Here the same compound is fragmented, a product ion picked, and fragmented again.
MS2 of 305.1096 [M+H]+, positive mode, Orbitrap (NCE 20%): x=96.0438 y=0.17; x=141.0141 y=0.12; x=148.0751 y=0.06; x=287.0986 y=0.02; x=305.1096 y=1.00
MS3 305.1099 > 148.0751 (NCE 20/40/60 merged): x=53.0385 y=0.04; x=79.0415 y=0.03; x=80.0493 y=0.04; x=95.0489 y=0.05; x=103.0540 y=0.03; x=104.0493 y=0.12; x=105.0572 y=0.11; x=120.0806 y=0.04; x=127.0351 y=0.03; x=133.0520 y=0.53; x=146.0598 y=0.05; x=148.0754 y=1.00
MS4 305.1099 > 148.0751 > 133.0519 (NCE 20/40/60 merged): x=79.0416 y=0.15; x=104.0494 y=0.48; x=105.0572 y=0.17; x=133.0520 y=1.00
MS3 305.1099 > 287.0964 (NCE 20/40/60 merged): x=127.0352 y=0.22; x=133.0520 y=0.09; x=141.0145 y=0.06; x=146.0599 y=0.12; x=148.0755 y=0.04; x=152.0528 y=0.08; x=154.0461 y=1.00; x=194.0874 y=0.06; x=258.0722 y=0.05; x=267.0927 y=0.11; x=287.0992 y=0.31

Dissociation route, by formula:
C16H15F2N2O2+ -(C7H5F2NO)-> C9H10NO+ -(CH3)-> C8H7NO+
Molecular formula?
C16H14F2N2O2
Give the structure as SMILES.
c1(F)cccc(F)c1C(=O)N1CC(COc2cccnc2)C1
